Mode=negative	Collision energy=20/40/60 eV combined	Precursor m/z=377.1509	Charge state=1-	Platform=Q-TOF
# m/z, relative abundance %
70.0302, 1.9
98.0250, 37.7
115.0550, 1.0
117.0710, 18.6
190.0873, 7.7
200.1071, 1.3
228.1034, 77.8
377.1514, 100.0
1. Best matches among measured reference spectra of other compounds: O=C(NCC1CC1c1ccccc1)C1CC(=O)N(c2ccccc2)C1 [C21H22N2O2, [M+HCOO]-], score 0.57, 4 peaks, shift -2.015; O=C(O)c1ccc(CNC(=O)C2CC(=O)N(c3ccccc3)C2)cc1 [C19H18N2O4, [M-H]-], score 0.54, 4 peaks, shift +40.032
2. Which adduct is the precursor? [M-H]-
3. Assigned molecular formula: C22H22N2O4
4. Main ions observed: 228.1034 C14H14NO2-, 190.0873 C11H12NO2-, 117.0710 C9H9-, 98.0250 C4H4NO2-
5. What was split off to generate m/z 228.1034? C8H7NO2
6. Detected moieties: carboxylic acid; amide; lactam; benzene ring; pyrrolidine
7. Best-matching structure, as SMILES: O=C(O)C1CN(C(=O)C2CC(=O)N(c3ccccc3)C2)CC1c1ccccc1
